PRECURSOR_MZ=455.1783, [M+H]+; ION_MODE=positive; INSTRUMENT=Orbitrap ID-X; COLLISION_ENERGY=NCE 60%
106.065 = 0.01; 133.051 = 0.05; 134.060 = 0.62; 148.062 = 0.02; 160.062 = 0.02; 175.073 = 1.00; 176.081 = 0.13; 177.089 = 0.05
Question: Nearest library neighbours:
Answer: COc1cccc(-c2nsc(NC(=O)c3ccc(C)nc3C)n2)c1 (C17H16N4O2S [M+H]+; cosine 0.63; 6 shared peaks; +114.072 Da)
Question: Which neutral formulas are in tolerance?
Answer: C20H22N8O5 (-0.6 ppm), C12H30Cl2F2N10S (-2.3 ppm), C14H33Cl2FN6O3S (+3.1 ppm), C18H32F5O3PS (-4.3 ppm), C19H33F2N2O2PS2 (+4.6 ppm); 125 CHNOPSFCl formulas within 5 ppm
Question: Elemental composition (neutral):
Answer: C20H22N8O5
Question: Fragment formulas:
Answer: 177.089 C7H9N6+, 175.073 C7H7N6+, 134.060 C8H8NO+
Question: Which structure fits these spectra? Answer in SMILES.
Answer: CN(Cc1cnc2nc(N)nc(N)c2n1)c1ccc(C(=O)NC(CCC(=O)O)C(=O)O)cc1
Question: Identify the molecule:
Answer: methotrexate
